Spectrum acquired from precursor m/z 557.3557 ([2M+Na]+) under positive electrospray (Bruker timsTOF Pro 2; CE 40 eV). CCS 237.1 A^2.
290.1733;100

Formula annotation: C15H25NO3. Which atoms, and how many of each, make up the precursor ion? C30H50N2NaO6+. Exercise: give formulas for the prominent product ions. 290.1733 C15H25NNaO3+.
